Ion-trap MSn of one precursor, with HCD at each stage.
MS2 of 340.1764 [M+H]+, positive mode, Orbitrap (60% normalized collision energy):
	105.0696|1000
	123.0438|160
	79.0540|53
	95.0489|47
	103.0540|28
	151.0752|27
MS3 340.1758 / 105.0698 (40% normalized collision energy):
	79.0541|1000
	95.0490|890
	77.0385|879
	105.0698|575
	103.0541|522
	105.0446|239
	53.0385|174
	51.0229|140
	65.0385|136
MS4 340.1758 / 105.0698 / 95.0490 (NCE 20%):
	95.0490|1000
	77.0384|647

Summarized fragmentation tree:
C18H22N5O2+, minus C10H13N5O2 gives C8H9+
1. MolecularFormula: C18H21N5O2
2. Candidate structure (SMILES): CCOc1cccc(CNc2nn[nH]n2)c1OCc1ccc(C)cc1
3. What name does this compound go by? N-{3-ethoxy-2-[(4-methylbenzyl)oxy]benzyl}-2H-tetrazol-5-amine
